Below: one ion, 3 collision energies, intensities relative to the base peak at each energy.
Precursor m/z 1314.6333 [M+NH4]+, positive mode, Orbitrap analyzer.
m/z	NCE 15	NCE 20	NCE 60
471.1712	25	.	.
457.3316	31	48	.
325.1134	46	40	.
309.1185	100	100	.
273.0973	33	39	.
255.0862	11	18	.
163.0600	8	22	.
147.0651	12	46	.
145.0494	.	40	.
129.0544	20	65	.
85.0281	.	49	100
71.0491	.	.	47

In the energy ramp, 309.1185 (C12H21O9+) starts as the base peak and 85.0281 (C4H5O2+) ends as it.
MS2 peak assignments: 325.1134 C12H21O10+, 309.1185 C12H21O9+, 273.0973 C12H17O7+, 163.0600 C6H11O5+, 147.0651 C6H11O4+, 145.0494 C6H9O4+, 129.0544 C6H9O3+, 85.0281 C4H5O2+. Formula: C60H96O30. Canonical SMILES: CC1OC(OC2C(CO)OC(OCC3OC(OC(=O)C45CCC(C)(C)CC4C4=CCC6C7(C)CC(O)C(OC8OC(CO)C(O)C(O)C8O)C(C)(C(=O)O)C7CCC6(C)C4(C)CC5)C(OC4OC(CO)C(O)C(O)C4O)C(O)C3O)C(O)C2O)C(O)C(O)C1O.
